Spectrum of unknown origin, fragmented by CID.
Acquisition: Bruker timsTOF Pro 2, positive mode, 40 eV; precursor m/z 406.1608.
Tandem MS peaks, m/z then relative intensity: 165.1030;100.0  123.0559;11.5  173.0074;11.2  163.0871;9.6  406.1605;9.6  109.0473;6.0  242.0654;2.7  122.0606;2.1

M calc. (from [M+H]+): 406.1608 - 1.0073 = 405.1535 Da
Elemental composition C20H24FN3O3S (+3.2 ppm, RDBE 10), picked from 133 formulas within 10 ppm.
So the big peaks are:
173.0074 C7H6FO2S+, loss of C13H19N3O
163.0871 C9H11N2O+, loss of C11H14FNO2S
Output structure Cc1ccc(F)c(S(=O)(=O)N2CCC(Oc3cccnc3N3CCCC3)C2)c1, formula C20H24FN3O3S.
